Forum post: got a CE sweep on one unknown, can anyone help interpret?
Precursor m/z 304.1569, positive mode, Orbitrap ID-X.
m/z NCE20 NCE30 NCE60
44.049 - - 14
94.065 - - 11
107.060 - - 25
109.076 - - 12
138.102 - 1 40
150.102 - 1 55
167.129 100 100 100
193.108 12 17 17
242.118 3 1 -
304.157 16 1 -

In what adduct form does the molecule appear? [M+H]+. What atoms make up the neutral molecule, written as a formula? C15H18FN5O. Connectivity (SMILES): c1cccc(NC(=O)NCc2nc(C)cc(N(C)C)n2)c1F.
